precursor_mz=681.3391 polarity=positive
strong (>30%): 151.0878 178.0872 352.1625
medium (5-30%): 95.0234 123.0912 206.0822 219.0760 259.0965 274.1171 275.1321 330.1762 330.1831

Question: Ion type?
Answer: [2M+Na]+
Question: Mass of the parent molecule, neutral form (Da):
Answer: 329.1739
Question: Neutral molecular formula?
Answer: C18H23N3O3
Question: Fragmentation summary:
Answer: 352.1625 C18H23N3NaO3+, 178.0872 C10H12NO2+, 151.0878 C8H11N2O+, 123.0912 C7H11N2+, 95.0234 C4H3N2O+
Question: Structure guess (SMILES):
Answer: COc1ccc2c(c1)N(C(=O)c1cnn(CC(C)C)c1)CC(C)O2
Question: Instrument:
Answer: Bruker timsTOF Pro 2
Question: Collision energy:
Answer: 60 eV
Question: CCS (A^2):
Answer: 265.9
